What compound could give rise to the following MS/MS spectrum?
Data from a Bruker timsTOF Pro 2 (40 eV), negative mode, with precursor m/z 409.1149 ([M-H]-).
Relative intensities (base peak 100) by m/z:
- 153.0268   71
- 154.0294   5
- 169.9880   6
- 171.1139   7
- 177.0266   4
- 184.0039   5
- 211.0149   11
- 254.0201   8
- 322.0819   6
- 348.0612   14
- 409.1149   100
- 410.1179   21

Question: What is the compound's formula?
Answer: C18H20F2N4O3S
Question: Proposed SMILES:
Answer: O=C(NCCO)C1CCN(C(=O)c2csc(Nc3cc(F)cc(F)c3)n2)CC1
